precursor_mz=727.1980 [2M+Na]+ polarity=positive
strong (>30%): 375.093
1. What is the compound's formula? C17H15F3N2O3
2. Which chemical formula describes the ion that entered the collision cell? C34H30F6N4NaO6+
3. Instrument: Bruker timsTOF Pro 2
4. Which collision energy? stepped 20/40/60 eV
5. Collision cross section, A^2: 260.9
